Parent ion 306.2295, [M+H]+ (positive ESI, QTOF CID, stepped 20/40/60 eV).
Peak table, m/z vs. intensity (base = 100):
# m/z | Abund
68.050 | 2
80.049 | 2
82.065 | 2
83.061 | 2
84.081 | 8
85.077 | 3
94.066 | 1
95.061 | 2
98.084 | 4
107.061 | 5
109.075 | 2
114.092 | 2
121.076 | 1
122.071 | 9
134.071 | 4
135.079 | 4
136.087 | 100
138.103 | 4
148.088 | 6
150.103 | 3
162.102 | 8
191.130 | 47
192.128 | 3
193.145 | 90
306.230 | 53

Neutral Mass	305.2216
Formula	C16H27N5O
Groups	alcohol, secondary amine, tertiary amine, piperazine, pyrimidine
Smiles	CN1CCN(c2ncc(CNC3CCC(O)CC3)cn2)CC1
